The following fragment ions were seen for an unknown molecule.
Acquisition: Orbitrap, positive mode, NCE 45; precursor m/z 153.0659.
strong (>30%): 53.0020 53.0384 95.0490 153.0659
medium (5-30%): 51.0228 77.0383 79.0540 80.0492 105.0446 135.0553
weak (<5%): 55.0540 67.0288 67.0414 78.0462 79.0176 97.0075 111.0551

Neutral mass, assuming [M+H]+: 153.0659 - 1.0073 = 152.0586 Da.
At 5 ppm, C7H8N2O2 stands as the lone formula (error +0.3 ppm, RDBE 5).
Identify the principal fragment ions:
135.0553 C7H7N2O+, loss of water (H2O)
105.0446 C6H5N2+, loss of CH4O2
67.0288 C3H3N2+, loss of C4H6O2
Fragment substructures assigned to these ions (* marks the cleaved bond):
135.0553 *C(=O)c1cc(C2CC2)[nH]n1
105.0446 *c1cc(C2CC2)[nH]n1
67.0288 *c1cc(*)[nH]n1
Formula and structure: C7H8N2O2; O=C(O)c1cc(C2CC2)[nH]n1
